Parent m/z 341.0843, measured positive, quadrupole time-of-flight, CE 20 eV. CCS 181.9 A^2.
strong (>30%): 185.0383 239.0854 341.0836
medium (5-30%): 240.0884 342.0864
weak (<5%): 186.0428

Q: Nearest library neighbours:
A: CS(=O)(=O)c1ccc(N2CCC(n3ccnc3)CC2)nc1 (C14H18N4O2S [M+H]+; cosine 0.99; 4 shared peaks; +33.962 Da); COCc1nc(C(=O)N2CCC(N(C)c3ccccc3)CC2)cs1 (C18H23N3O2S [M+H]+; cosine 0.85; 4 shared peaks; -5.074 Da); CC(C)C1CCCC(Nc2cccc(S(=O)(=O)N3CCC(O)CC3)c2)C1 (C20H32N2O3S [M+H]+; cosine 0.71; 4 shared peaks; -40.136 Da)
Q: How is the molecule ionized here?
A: [M+H]+
Q: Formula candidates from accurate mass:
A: C12H11ClF2N8 (+2.0 ppm), C14H17ClN4O2S (+2.8 ppm), C9H14F6N4OS (-6.6 ppm), C19H13FO5 (+6.8 ppm), C17H13FN4OS (-7.0 ppm); 106 CHNOPSFCl formulas within 10 ppm
Q: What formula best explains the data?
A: C14H17ClN4O2S
Q: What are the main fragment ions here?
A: 239.0854 C11H15N2O2S+; 185.0383 C7H9N2O2S+
Q: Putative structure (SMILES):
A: CS(=O)(=O)c1ccc(N2CCC(n3cc(Cl)cn3)CC2)nc1
